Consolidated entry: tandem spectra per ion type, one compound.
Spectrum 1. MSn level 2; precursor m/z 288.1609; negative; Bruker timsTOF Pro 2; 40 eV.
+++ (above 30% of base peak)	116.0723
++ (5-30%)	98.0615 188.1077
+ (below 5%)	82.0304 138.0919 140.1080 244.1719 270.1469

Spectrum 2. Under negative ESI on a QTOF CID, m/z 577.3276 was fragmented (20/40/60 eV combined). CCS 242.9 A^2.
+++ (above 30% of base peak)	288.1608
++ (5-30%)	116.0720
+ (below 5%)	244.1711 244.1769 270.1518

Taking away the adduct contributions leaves 289.1682 from 288.1609 as [M-H]-, 289.1674 from 577.3276 as [2M-H]-.
Provide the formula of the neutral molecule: C17H23NO3. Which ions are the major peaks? from the [2M-H]- precursor, 288.1608 C17H22NO3-; 270.1518 C17H20NO2-; 244.1711 C16H22NO-; 116.0720 C5H10NO2-. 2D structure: CC(CCC(=O)O)NC(=O)CC1CC(c2ccccc2)C1.
